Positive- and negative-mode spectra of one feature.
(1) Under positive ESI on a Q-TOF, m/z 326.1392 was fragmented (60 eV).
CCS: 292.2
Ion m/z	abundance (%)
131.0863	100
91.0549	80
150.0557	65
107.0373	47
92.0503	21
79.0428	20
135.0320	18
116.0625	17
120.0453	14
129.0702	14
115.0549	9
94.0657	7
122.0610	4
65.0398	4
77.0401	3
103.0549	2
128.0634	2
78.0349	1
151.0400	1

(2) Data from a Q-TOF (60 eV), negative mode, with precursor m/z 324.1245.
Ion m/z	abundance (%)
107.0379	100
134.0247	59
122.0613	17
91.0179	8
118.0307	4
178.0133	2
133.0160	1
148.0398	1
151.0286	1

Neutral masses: 325.1319 from 326.1392 as [M+H]+; 325.1318 from 324.1245 as [M-H]-.
1. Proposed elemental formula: C19H19NO4
2. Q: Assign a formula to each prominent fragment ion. from the [M-H]- precursor, 134.0247 C7H4NO2-; 122.0613 C7H8NO-; 118.0307 C7H4NO-; 107.0379 C6H5NO-; 91.0179 C6H3O-
3. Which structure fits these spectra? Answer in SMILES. COc1cc(NC(=O)C2CCCc3ccccc32)ccc1C(=O)O
4. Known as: 2-methoxy-4-(1,2,3,4-tetrahydronaphthalene-1-amido)benzoic acid
